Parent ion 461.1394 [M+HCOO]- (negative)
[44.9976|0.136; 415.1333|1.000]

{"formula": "C21H24N2O5S", "fragments": "415.1333 C21H23N2O5S-", "neutral_losses": "CH2O2 (formic acid from the adduct) to 415.1333", "groups": "amide, sulfonamide, benzene ring, piperidine", "smiles": "Cc1ccc(S(=O)(=O)N2CCC(C(=O)Nc3ccc4c(c3)OCCO4)CC2)cc1", "instrument": "Orbitrap ID-X", "collision_energy": "15% (normalized)"}
